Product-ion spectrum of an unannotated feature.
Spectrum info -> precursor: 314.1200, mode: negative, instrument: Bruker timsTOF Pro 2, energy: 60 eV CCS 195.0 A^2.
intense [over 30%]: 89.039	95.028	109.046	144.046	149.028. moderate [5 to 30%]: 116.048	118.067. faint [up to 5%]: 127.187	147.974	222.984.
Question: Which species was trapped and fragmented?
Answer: [M-H]-
Question: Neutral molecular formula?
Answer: C18H18FNO3
Question: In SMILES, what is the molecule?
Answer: O=C(CCc1ccc(C(=O)O)cc1)N(C)Cc1ccccc1F
Question: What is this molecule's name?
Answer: 4-(2-{[(2-fluorophenyl)methyl](methyl)carbamoyl}ethyl)benzoic acid
